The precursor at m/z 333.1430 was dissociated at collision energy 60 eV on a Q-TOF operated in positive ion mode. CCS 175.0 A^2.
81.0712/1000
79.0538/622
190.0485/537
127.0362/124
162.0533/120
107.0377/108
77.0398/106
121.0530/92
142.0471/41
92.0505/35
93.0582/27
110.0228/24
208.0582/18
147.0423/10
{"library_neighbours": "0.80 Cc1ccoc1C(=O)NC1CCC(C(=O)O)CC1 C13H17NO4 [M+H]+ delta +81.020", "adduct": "[M+H]+", "formula": "C15H19F3N2O3", "rdbe": "6", "smiles": "O=C(NCc1cccc(OCC(F)(F)F)n1)C1CCC(O)CC1"}
